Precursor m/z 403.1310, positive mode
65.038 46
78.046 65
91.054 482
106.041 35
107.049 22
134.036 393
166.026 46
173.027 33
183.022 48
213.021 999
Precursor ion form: [M+H]+. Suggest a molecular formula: C20H22N2O5S. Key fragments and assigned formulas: 213.021 C9H9O4S+, 173.027 C7H9O3S+, 134.036 C8H6O2+, 106.041 C7H6O+, 91.054 C7H7+, 78.046 C6H6+. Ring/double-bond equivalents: 11. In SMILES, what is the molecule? COc1ccc(S(C)(=O)=O)cc1C(=O)NC1CCN(Cc2ccccc2)C1=O. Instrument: Orbitrap ID-X. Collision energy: 60% (normalized).
